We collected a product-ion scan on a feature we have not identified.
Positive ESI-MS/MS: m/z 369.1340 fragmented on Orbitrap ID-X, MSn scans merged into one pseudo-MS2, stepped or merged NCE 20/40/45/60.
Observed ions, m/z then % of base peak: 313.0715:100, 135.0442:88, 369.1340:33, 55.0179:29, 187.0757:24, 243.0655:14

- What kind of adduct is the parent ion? [M+H-H2O]+
- Which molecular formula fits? C21H22O7
- Structure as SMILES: COc1ccc(-c2oc3c(CCC(C)(C)O)c(O)cc(O)c3c(=O)c2O)cc1
- Which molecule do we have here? Wushanicaritin
